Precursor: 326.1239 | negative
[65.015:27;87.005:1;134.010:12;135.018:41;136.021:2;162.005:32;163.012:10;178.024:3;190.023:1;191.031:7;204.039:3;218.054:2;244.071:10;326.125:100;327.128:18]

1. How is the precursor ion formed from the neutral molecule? [M-H]-
2. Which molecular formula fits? C14H16F3N5O
3. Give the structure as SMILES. Cn1cc(C2CCCCN2C(=O)c2cc(C(F)(F)F)n[nH]2)cn1
4. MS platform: Bruker timsTOF Pro 2
5. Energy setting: 40 eV
6. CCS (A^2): 175.1
